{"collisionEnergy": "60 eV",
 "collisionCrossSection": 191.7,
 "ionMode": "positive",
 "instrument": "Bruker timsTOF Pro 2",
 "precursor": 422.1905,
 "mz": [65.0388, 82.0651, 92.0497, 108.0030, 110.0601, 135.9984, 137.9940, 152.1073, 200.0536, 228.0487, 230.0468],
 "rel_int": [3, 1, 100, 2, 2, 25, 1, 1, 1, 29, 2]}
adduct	[M+H]+
neutral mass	421.1824
precursor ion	C24H28N3O2S+
fragments	228.0487 C13H10NOS+; 92.0497 C6H6N+; 65.0388 C5H5+
formula	C24H27N3O2S
rdbe	13
groups	amide, lactam, thioether, benzene ring, pyridine, piperidine
smiles	C1(N2C(=O)CCC3CN(C(=O)c4ccc(SCc5cccnc5)cc4)CCC32)CC1
